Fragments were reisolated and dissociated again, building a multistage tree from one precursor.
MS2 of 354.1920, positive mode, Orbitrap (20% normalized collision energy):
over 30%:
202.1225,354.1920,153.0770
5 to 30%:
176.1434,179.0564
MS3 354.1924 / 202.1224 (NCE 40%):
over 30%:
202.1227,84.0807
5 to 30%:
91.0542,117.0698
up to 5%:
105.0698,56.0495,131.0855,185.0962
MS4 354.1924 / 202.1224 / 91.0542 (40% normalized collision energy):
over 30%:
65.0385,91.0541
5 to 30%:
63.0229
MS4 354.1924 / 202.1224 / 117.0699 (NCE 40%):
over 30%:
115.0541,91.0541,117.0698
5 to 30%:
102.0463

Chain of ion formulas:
C19H24N5O2+, minus C6H8N4O gives C13H16NO+, minus C6H9NO gives C7H7+
C19H24N5O2+, minus C6H8N4O gives C13H16NO+, minus C4H7NO gives C9H9+
{"adduct": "[M+H]+", "formula": "C19H23N5O2", "smiles": "C1(C)(Cc2ccccc2)CCCN1C(=O)Nc1ccc(C(=O)NC)nn1", "name": "6-[(2-benzyl-2-methylpyrrolidine-1-carbonyl)amino]-N-methylpyridazine-3-carboxamide"}
